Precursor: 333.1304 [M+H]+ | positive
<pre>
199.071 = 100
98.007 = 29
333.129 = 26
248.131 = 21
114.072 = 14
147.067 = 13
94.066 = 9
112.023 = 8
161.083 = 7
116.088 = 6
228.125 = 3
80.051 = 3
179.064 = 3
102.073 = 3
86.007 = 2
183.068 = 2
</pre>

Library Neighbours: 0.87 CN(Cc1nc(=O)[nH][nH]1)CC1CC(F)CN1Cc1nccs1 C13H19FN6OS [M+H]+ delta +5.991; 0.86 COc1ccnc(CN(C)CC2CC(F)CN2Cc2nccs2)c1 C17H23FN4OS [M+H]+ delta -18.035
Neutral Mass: 332.1219
Formula: C15H17FN6S
Smiles: N1(Cc2nccs2)CC(F)CC1CN(C)c1nccnc1C#N
Instrument: Bruker timsTOF Pro 2
Collision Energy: 20/40/60 eV combined
Ccs: 170.3
